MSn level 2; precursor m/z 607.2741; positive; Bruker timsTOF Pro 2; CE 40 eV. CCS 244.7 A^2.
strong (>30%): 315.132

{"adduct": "[2M+Na]+", "neutral_mass": "292.1423", "formula": "C15H20N2O4"}
